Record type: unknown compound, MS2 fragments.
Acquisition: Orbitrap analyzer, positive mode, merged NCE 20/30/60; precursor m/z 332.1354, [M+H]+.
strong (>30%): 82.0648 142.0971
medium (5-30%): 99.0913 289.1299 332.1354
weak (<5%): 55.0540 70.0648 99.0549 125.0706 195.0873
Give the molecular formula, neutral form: C15H17N5O4
Structure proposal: NC(=O)NC1CCN(Cc2nc(-c3ccc4c(c3)OCO4)no2)C1
